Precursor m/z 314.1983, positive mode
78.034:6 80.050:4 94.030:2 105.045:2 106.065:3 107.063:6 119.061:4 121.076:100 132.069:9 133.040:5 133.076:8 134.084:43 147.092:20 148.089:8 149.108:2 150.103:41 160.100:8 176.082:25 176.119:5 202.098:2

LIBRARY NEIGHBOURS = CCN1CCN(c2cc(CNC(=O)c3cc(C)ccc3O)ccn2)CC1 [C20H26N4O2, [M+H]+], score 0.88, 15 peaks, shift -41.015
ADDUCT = [M+H]+
NEUTRAL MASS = 313.1903
FORMULA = C17H23N5O
FRAGMENTS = 150.103 C8H12N3+; 134.084 C8H10N2+; 121.076 C7H9N2+
SMILES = CCN1CCN(c2cc(CNC(=O)c3ccc[nH]3)ccn2)CC1
INSTRUMENT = Bruker timsTOF Pro 2
COLLISION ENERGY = 60 eV
CCS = 182.6
